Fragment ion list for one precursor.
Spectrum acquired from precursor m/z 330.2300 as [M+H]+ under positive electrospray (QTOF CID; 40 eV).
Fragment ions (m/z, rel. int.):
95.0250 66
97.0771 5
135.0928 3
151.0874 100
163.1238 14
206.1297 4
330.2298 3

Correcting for [M+H]+, the parent compound comes out at 330.2300 - 1.0073 = 329.2227 Da.
Within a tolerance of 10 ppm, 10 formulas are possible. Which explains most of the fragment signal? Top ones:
C15H28FN5O2 +0.1 ppm, 98%
C16H32N3O2P -1.5 ppm, 98%
C18H27N5O +3.5 ppm, 100%
Consensus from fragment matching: C18H27N5O (+3.5 ppm error, RDBE 8).
Can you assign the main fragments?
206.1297 C11H16N3O+, loss of C7H12N2
163.1238 C10H15N2+, loss of C8H13N3O
151.0874 C8H11N2O+, loss of C10H17N3
135.0928 C8H11N2+, loss of C10H17N3O
97.0771 C5H9N2+, loss of C13H19N3O
95.0250 C4H3N2O+, loss of C14H25N3
Parts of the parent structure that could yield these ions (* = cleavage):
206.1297 *C(=O)N1CCCCC1c1nccn1CC
163.1238 *CCCCC(*)c1nccn1CC
151.0874 *C(=O)c1cnn(CC(C)C)c1
135.0928 *CCC(*)c1nccn1CC
The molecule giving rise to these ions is CCn1ccnc1C1CCCCN1C(=O)c1cnn(CC(C)C)c1 (C18H27N5O).
